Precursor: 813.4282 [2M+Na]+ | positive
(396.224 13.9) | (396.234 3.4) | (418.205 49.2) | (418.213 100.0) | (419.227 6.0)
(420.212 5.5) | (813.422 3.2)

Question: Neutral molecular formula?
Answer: C23H29N3O3
Question: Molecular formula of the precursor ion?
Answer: C46H58N6NaO6+
Question: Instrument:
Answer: Bruker timsTOF Pro 2
Question: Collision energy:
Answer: 20 eV
